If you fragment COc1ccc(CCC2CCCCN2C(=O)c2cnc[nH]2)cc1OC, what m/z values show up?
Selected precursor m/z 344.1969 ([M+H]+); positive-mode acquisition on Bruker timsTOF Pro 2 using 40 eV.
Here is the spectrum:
#Ion m/z  I(rel) %
95.0244  68
95.0859  6
107.0495  4
108.0565  2
112.1125  3
124.0510  4
136.0520  3
151.0757  100
160.0881  4
165.0916  4
177.0912  17
191.1070  16
201.1276  6
202.1346  3
233.1540  9
250.1803  14
